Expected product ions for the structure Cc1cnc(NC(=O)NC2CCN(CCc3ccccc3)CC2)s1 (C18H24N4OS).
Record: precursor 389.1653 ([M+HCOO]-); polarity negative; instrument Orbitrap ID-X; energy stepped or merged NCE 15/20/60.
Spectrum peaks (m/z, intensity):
+++, over 30%:
343.1597	113.0174
++, 5 to 30%:
44.9977	41.0141
